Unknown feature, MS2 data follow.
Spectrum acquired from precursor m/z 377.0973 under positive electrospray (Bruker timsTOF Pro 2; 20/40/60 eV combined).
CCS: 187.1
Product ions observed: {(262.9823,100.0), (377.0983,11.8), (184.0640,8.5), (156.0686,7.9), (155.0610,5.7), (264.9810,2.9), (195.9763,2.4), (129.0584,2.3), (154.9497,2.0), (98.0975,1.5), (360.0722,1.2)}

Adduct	[M+H]+
Formula	C17H21BrN4O
Smiles	Cc1c(C(=O)N2CCC(N)CC2C)cnn1-c1cccc(Br)c1
Name	1-[1-(3-bromophenyl)-5-methyl-1H-pyrazole-4-carbonyl]-2-methylpiperidin-4-amine
